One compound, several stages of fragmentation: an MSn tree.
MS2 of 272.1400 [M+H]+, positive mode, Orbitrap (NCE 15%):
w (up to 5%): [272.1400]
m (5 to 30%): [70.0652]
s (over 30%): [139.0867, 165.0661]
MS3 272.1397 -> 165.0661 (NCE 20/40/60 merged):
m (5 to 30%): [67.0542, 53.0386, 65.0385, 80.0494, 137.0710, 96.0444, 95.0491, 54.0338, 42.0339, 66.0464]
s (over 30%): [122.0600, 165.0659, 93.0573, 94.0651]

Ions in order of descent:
C15H18N3O2+ -(C7H9N)-> C8H9N2O2+
Formula: C15H17N3O2
Smiles: Cc1ccc(NC(=O)N2CCCC2c2ccon2)cc1
